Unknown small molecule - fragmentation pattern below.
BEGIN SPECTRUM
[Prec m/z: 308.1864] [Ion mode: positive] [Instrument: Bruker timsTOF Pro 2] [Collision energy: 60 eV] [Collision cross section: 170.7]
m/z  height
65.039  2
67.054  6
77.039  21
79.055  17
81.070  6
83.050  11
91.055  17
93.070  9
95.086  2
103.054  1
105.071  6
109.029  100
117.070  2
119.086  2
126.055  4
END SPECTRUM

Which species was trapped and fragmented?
[M+H]+
Deduce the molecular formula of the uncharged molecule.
C17H25NO4
Identified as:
N-{[1-(hydroxymethyl)cyclobutyl](oxan-4-yl)methyl}-5-methylfuran-2-carboxamide
Give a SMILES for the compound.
Cc1ccc(C(=O)NC(C2CCOCC2)C2(CO)CCC2)o1
